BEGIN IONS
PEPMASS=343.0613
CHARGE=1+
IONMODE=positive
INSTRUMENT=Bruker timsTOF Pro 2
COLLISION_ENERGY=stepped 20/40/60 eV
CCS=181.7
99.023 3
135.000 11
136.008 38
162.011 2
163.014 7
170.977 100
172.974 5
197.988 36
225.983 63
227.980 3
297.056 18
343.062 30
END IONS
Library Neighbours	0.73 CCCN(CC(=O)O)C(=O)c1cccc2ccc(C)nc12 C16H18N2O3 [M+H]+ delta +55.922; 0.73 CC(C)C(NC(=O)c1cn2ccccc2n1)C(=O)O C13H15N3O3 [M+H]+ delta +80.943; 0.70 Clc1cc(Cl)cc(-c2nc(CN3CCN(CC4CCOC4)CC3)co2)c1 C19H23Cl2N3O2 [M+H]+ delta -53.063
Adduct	[M+H]+
Formula	C15H16Cl2N2O3
Fragments	297.056 C14H15Cl2N2O+, 225.983 C10H6Cl2NO+, 197.988 C9H6Cl2N+
Smiles	CCCN(CC(=O)O)Cc1coc(-c2cc(Cl)cc(Cl)c2)n1
Name	2-({[2-(3,5-dichlorophenyl)-1,3-oxazol-4-yl]methyl}(propyl)amino)acetic acid
